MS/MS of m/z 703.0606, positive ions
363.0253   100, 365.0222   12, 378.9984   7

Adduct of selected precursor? [2M+Na]+. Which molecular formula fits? C14H13FN2O3S2. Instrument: Bruker timsTOF Pro 2. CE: 20 eV. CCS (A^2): 240.8.
